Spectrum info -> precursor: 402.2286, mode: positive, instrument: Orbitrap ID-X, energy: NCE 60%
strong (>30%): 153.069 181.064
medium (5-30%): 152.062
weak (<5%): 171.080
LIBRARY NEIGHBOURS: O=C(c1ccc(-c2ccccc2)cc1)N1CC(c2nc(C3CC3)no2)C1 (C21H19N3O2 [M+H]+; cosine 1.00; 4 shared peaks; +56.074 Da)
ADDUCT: [M+H]+
FORMULA: C24H27N5O
RDBE: 14
GROUPS: amide; benzene ring; piperazine; pyrimidine
SMILES: CCNc1cc(C)nc(N2CCN(C(=O)c3ccc(-c4ccccc4)cc3)CC2)n1
